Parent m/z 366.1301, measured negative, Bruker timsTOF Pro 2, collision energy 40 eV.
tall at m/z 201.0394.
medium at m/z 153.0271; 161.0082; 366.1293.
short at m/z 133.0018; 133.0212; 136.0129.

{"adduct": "[M-H]-", "formula": "C15H16F3N7O", "groups": "amide, pyrazole, pyrimidine, trifluoromethyl", "smiles": "Cc1cc(C(=O)NCCCc2cnn(C)c2)n2nc(C(F)(F)F)nc2n1"}
